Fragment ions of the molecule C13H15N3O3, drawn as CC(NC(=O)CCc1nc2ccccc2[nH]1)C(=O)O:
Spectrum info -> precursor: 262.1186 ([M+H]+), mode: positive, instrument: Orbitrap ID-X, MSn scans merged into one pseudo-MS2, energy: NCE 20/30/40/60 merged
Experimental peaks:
173.0709   100 = C10H9N2O+
131.0603   59 = C8H7N2+
145.0759   22 = C9H9N2+
262.1185   16 = C13H16N3O3+
92.0494   13
104.0494   12
95.0490   10
65.0385   8
51.0229   5
77.0385   5 = C6H5+
191.0814   3
